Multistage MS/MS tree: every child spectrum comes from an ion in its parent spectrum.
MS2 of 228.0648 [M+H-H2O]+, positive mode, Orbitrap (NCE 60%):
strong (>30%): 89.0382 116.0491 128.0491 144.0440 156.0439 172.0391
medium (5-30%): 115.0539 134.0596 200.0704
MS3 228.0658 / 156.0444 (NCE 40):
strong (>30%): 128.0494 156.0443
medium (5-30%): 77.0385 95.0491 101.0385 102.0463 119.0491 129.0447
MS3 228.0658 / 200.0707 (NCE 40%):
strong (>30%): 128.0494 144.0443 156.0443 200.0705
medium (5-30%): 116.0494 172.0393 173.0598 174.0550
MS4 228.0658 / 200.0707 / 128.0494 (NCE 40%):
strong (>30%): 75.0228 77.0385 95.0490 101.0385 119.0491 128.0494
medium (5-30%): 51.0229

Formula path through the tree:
C13H10NO3+, minus C3H4O2 gives C10H6NO+
C13H10NO3+, minus CO gives C12H10NO2+, minus C3H4O2 gives C9H6N+
- Identify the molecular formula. C13H11NO4
- Structure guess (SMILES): O=C(O)c1c[nH]cc1-c1ccc2c(c1)OCCO2
- Identified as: 4-(2,3-dihydro-1,4-benzodioxin-6-yl)-1H-pyrrole-3-carboxylic acid
